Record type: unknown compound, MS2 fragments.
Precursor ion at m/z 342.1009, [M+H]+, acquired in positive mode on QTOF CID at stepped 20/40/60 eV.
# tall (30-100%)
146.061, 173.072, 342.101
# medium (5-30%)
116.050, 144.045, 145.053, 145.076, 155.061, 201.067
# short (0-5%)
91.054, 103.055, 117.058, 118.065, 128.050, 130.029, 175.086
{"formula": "C18H16ClN3O2", "smiles": "Cc1ccc(NC(=O)Cc2nn(C)c(=O)c3ccccc23)cc1Cl"}
